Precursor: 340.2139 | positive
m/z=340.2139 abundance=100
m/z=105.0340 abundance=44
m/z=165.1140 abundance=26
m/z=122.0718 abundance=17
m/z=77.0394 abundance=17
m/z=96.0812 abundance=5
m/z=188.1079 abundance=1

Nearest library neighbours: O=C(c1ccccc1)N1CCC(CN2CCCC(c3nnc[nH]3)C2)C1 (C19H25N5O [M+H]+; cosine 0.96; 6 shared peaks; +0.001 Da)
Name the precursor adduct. [M+H]+
Molecular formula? C19H25N5O
Elemental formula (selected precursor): C19H26N5O+
Fragment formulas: 165.1140 C8H13N4+, 122.0718 C6H8N3+, 105.0340 C7H5O+, 96.0812 C6H10N+, 77.0394 C6H5+
Structure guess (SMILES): O=C(c1ccccc1)N1CCC(CN2CCC(c3nnc[nH]3)CC2)C1
Instrument: Bruker timsTOF Pro 2
Collision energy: 20/40/60 eV combined
Collision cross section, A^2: 182.8
